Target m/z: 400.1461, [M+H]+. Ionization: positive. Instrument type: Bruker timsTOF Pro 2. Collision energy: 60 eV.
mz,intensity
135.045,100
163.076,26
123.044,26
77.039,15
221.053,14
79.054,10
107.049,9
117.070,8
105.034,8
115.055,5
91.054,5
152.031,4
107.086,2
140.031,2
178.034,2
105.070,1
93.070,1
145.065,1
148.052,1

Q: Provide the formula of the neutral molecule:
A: C21H19F2N3O3
Q: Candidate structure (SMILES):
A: Cc1cc(C(=O)NCc2ccc3c(c2)OCCCO3)nn1-c1c(F)cccc1F
Q: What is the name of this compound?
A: 1-(2,6-difluorophenyl)-N-[(3,4-dihydro-2H-1,5-benzodioxepin-7-yl)methyl]-5-methyl-1H-pyrazole-3-carboxamide
